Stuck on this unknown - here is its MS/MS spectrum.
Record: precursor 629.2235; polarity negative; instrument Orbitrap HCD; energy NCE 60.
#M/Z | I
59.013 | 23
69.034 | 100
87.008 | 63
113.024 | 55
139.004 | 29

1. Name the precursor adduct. [M-H]-
2. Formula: C32H38O13
3. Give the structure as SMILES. CC=C1C(OC2OC(CO)C(O)C(O)C2O)OC=C(C(=O)OCCc2ccc(O)cc2)C1CC(=O)OCCc1ccc(O)cc1
